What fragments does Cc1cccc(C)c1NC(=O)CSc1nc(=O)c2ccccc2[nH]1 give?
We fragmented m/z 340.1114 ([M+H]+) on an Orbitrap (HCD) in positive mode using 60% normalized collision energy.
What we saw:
- Big peaks [over 30%]: 132.0444
- Mid-size peaks [5 to 30%]: 150.0550 191.0275
- Small peaks [up to 5%]: 122.0965 134.0965 219.0227
